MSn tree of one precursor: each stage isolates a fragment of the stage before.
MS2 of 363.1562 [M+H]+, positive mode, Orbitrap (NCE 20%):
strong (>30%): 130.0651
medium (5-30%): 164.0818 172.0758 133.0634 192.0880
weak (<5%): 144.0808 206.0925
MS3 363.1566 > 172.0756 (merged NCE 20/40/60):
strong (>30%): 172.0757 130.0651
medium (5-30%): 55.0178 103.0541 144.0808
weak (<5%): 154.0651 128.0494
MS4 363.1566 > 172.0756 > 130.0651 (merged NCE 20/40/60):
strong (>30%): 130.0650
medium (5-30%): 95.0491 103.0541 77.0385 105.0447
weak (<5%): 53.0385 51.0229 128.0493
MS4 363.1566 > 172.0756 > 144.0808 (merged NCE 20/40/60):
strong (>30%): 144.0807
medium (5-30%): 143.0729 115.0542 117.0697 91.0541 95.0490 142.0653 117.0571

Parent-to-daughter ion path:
C19H19N6O2+ -(C8H9N5O)-> C11H10NO+ -(C2H2O)-> C9H8N+
C19H19N6O2+ -(C8H9N5O)-> C11H10NO+ -(CO)-> C10H10N+
1. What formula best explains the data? C19H18N6O2
2. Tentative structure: c1(NC(=O)CCc2c[nH]c3ccccc23)ccc(OC)c(-n2cnnn2)c1
